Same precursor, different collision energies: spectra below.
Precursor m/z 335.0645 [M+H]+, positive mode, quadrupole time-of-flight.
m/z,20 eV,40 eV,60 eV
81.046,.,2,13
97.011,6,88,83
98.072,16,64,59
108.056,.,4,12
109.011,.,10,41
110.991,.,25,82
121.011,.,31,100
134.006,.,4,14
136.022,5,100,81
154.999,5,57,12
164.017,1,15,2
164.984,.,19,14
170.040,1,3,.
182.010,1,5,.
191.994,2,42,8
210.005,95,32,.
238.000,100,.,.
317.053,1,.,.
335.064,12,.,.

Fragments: 238.000 C10H8NO2S2+; 210.005 C9H8NOS2+; 191.994 C9H6NS2+; 164.017 C8H6NOS+; 136.022 C7H6NS+; 134.006 C7H4NS+; 110.991 C5H3OS+; 108.056 C5H6N3+
Formula: C14H14N4O2S2
Smiles: S(CC(=O)Nc1cc(C)n[nH]1)Cc1cc(-c2cccs2)on1
